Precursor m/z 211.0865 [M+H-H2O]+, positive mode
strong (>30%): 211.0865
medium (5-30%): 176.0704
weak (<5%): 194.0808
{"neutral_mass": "228.0899", "candidate_formulas": "C13H12N2O2 (-0.4 ppm), C5H14ClFN6O (-1.7 ppm), C8H13ClN6 (+3.4 ppm), C6H12N8S (-3.4 ppm); 7 CHNOPSFCl formulas within 5 ppm", "formula": "C13H12N2O2", "instrument": "Orbitrap ID-X", "collision_energy": "NCE 20"}
